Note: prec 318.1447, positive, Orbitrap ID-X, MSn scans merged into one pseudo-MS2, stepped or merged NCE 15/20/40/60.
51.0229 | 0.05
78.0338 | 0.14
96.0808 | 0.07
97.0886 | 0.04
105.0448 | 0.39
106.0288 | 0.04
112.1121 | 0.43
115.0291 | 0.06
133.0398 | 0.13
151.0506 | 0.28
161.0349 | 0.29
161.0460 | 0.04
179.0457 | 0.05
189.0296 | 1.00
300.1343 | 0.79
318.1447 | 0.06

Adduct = [M+H]+
Formula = C16H19N3O4
Groups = amide, alcohol, benzene ring, pyrrolidine
Smiles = c1cc(C(=O)N2CCCC2C(C)(C)O)cc2[nH]c(=O)c(=O)[nH]c12
